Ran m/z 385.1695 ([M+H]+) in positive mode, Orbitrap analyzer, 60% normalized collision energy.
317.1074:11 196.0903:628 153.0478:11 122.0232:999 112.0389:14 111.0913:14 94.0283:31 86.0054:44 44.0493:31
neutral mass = 384.1620
candidate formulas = C21H30Cl2O2 (-0.2 ppm), C20H24N4O2S (+0.6 ppm), C10H25FN10OS2 (-4.2 ppm), C13H27ClFN6O2P (+4.3 ppm); 47 CHNOPSFCl formulas within 5 ppm
formula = C20H24N4O2S
smiles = C12CN(C(=O)c3ccc(OC4CCCC4)nc3)CC1CN(c1nccs1)C2
